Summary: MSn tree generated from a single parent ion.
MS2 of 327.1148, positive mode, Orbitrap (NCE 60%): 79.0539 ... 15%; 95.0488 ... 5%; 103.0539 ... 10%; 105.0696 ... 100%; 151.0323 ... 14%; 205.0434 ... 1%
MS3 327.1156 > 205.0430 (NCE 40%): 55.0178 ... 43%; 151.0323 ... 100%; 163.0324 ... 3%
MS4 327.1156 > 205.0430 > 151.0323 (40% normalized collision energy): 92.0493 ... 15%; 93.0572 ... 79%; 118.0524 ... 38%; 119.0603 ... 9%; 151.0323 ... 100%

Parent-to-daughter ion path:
C18H19N2O2S+ -(C8H10O)-> C10H9N2OS+ -(C3H2O)-> C7H7N2S+
Adduct: [M+H]+
Formula: C18H18N2O2S
Smiles: O=C(O)CCn1c(SCCc2ccccc2)nc2ccccc21
